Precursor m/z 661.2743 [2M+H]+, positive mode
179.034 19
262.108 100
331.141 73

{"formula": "C16H18N4O4", "fragments": "331.141 C16H19N4O4+; 262.108 C14H16NO4+; 179.034 C9H7O4+", "smiles": "n1cnn(CC2CCCN2C(=O)c2ccc(OCC(=O)O)cc2)c1", "instrument": "Bruker timsTOF Pro 2", "collision_energy": "20/40/60 eV combined", "ccs": "237.7"}
